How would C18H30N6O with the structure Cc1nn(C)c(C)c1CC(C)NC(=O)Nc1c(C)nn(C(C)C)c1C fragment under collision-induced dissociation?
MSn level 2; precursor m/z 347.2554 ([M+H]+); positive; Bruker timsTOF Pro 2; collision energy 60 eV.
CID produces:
30-100%: m/z 109.0761	123.0925	138.0667	151.1236
5-30%: m/z 82.0652	94.0655	95.0607	95.0730	111.0924	121.0769	135.0919	136.0999
CCS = 188.1
